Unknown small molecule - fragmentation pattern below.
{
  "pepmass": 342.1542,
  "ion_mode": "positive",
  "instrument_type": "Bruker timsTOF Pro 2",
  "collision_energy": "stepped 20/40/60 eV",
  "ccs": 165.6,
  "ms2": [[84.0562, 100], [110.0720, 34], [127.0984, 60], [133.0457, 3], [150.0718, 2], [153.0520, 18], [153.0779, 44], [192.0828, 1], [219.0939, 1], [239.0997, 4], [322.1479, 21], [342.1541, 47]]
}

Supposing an [M+H]+ ion, M works out to 342.1542 - 1.0073 = 341.1469 Da.
Accurate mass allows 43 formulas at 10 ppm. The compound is C15H18F3N5O (+1.7 ppm, 8 rings plus double bonds).
My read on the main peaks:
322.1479 C15H18F2N5O+, loss of hydrogen fluoride (FH)
239.0997 C12H13F2N2O+, loss of C3H6FN3
153.0779 C6H9N4O+, loss of C9H10F3N
127.0984 C5H11N4+, loss of C10H8F3NO
84.0562 C3H6N3+, loss of C12H13F3N2O
Explained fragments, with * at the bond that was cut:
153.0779 *C(=O)NC(C)c1nncn1C
127.0984 *NC(C)c1nncn1C
84.0562 *c1nncn1C
Conclusion: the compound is c1(CCNC(=O)NC(C)c2nncn2C)ccc(C(F)(F)F)cc1, formula C15H18F3N5O.
